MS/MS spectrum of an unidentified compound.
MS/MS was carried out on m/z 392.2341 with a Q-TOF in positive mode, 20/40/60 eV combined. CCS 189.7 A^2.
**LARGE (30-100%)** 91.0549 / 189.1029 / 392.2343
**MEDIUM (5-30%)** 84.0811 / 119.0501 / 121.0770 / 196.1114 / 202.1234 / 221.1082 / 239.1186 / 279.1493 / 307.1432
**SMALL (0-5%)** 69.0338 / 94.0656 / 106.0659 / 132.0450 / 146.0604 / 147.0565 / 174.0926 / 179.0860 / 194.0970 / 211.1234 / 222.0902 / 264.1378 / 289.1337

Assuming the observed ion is [M+H]+, M is 392.2341 - 1.0073 = 391.2268 Da.
44 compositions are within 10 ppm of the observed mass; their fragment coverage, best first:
C24H29N3O2 +2.2 ppm, 99%
C17H26FN9O +6.1 ppm, 97%
C19H30ClN7 +4.4 ppm, 84%
C22H34NO3P -2.1 ppm, 81%
In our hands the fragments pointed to C24H29N3O2: +2.2 ppm, RDBE 12.
Breaking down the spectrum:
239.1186 C15H15N2O+, loss of C9H15NO
189.1029 C11H13N2O+, loss of C13H17NO
121.0770 C7H9N2+, loss of C17H21NO2
119.0501 C8H7O+, loss of C16H23N3O
91.0549 C7H7+, loss of C17H23N3O2; benzyl/tropylium
Verdict: O=C(NCc1cccc(NC(=O)C2CC2)c1)c1ccc(CN2CCCCC2)cc1 (formula C24H29N3O2).
